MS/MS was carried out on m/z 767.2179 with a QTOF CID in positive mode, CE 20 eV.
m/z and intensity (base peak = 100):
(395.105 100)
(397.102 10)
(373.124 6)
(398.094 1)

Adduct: [2M+Na]+
Formula: C19H20N2O4S
Precursor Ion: C38H40N4NaO8S2+
Rdbe: 11
